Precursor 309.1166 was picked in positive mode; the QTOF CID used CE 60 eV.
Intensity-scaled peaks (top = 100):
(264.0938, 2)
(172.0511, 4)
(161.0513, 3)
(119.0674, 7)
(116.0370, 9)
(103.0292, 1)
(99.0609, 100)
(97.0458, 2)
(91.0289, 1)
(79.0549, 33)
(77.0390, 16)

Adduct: [M+H]+
Formula: C14H14F2N4O2
Smiles: NC(=O)c1ccc(-c2noc(C3CCC(F)(F)CC3)n2)cn1
